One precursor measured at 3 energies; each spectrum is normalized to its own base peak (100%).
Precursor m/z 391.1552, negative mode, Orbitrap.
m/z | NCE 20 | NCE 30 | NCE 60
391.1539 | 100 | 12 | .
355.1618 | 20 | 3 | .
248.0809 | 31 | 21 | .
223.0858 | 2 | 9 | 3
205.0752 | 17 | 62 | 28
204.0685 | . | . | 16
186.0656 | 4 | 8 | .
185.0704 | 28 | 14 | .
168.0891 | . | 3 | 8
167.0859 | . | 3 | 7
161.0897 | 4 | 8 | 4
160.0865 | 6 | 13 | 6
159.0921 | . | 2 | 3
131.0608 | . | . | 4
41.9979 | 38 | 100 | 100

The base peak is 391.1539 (C25H19N4O-) when the collision energy is low and 41.9979 (CNO-) when it is high.
Question: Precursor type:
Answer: [M-H]-
Question: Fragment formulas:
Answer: 248.0809 C15H10N3O-; 205.0752 C14H9N2-; 204.0685 C14H8N2-; 185.0704 C11H9N2O-; 41.9979 CNO-
Question: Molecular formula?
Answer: C25H20N4O
Question: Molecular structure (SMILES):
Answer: O=C(NCCc1c[nH]c2ccccc12)c1cc(-c2cccnc2)nc2ccccc12
